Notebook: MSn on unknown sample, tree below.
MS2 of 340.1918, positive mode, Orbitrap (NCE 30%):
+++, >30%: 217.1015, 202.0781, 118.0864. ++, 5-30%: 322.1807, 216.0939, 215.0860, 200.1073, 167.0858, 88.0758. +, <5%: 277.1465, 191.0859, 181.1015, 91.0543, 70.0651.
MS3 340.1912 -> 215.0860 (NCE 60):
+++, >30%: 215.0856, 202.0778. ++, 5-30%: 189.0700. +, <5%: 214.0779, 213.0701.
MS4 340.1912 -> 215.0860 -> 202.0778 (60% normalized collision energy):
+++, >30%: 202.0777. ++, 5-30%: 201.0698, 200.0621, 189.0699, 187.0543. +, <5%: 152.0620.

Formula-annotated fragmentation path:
C21H26NO3+ -(C4H15NO3)-> C17H11+ -(CH)-> C16H10+
Adduct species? [M+H]+. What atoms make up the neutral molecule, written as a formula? C21H25NO3. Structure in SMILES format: OCCN(CC#CCC(O)(c1ccccc1)c1ccccc1)CCO.
